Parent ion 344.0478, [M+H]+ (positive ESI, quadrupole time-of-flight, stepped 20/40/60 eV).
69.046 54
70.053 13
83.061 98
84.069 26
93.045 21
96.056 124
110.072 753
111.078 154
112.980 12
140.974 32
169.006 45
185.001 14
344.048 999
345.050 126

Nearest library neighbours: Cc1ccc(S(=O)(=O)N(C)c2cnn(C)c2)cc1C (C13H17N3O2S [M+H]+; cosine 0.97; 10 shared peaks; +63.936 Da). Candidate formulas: C11H13N5O4S2 (-1.1 ppm), C11H10F5N3O2S (-2.5 ppm), C11H8ClF2N7O2 (+2.7 ppm), C13H14ClN3O4S (+3.4 ppm), C16H7F6NO (-7.8 ppm); 115 CHNOPSFCl formulas within 10 ppm. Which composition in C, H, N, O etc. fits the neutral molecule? C13H14ClN3O4S. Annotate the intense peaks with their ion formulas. 110.072 C5H8N3+; 96.056 C4H6N3+; 83.061 C4H7N2+. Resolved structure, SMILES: CN(c1cnn(C)c1)S(=O)(=O)c1cc2c(cc1Cl)OCCO2.
